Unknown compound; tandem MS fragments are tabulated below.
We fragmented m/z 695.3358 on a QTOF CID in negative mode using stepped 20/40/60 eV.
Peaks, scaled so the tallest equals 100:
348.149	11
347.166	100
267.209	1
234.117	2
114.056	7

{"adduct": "[2M-H]-", "formula": "C15H28N2O5S", "smiles": "CC(C)(C)C1OCCCC1CNS(=O)(=O)N1CCCC1C(=O)O"}
